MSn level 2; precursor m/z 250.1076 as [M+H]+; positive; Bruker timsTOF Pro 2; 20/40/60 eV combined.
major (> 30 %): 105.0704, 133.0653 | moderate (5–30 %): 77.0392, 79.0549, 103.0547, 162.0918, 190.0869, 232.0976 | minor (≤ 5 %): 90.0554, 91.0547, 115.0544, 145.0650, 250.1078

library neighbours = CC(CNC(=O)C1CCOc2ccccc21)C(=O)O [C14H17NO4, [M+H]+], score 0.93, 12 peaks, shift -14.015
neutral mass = 249.1001
formula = C13H15NO4
neutral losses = H2O (water) to 232.0976; C2H4O2 (acetic acid) to 190.0869
name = 3-[(3,4-dihydro-2H-1-benzopyran-4-yl)formamido]propanoic acid
smiles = c12ccccc1C(C(=O)NCCC(=O)O)CCO2
